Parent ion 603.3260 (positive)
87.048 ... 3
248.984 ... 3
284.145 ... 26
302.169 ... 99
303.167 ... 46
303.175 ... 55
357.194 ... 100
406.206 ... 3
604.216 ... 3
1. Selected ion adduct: [2M+H]+
2. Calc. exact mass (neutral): 301.1590
3. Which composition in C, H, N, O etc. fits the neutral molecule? C17H20FN3O
4. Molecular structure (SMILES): Cc1ccc(F)c(C(=O)N2CCC(c3cnn(C)c3)CC2)c1
5. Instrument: Bruker timsTOF Pro 2
6. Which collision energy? 20 eV
7. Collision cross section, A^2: 255.9
